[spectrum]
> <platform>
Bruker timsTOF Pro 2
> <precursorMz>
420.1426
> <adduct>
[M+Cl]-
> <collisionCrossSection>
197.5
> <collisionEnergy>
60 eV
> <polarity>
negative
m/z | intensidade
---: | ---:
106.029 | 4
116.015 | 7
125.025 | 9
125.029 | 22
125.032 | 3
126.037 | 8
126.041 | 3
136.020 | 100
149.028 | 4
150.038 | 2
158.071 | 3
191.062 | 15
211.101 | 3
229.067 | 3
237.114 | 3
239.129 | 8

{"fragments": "239.129 C14H15N4-, 191.062 C10H8FN2O-, 136.020 C7H3FNO-", "formula": "C20H21F2N5O", "rdbe": "12", "smiles": "CC(C(=O)Nc1ccc(F)cc1F)N1CCC(c2nnc3ccccn23)CC1"}
